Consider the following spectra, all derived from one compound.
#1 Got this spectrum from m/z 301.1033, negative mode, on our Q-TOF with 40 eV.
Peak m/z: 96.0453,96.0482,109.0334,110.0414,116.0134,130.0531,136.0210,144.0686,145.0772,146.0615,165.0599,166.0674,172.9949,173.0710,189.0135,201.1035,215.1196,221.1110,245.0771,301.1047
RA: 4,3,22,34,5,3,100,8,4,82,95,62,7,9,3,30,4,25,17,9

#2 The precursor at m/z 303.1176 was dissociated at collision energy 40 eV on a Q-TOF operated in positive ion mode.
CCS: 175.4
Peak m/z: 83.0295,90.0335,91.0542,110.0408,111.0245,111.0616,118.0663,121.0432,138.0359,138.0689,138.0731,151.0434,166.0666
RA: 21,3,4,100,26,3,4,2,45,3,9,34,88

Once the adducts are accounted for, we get 302.1106 from 301.1033 as [M-H]-, 302.1103 from 303.1176 as [M+H]+.
{"formula": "C13H19FN2O3S", "fragments": "from the [M+H]+ precursor, 166.0666 C9H9FNO+, 138.0359 C7H5FNO+, 110.0408 C6H5FN+, 90.0335 C6H4N+", "smiles": "CCC(=O)Nc1ccc(F)c(S(=O)(=O)NC(C)(C)C)c1", "name": "N-[3-(tert-butylsulfamoyl)-4-fluorophenyl]propanamide"}
